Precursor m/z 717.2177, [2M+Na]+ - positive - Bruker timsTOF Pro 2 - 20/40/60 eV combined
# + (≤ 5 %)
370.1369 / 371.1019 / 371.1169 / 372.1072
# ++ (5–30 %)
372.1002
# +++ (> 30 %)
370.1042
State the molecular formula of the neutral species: C16H18ClN5O2
